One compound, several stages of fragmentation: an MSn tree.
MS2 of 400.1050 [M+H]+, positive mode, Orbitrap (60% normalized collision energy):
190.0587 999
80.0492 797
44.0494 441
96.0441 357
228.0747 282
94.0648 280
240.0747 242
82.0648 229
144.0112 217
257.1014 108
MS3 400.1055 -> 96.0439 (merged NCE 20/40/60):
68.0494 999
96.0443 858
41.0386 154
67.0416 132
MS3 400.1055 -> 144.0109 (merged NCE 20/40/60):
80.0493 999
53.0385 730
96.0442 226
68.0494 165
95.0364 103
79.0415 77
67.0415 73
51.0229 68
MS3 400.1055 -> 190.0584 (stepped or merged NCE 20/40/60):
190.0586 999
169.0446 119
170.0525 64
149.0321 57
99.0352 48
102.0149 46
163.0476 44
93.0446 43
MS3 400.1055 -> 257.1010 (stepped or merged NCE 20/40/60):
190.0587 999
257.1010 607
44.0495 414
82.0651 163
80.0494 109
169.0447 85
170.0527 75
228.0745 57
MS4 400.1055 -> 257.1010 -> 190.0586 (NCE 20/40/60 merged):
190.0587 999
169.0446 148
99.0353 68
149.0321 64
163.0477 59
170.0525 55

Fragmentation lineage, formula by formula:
C16H17F3N5O2S+ -(C11H11F3N4)-> C5H6NO2S+
C16H17F3N5O2S+ -(C9H10N2O2S)-> C7H7F3N3+
C16H17F3N5O2S+ -(C5H5NO2S)-> C11H12F3N4+ -(C4H5N)-> C7H7F3N3+
Which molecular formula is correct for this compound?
C16H16F3N5O2S
SMILES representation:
C1C2CN(c3nccc(C(F)(F)F)n3)CC2CN1S(=O)(=O)c1cccnc1
